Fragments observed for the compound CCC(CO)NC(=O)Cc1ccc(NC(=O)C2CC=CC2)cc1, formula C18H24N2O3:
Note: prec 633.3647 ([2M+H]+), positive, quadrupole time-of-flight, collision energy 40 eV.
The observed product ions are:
mz,intensity
90.092,213
299.176,34
317.186,999
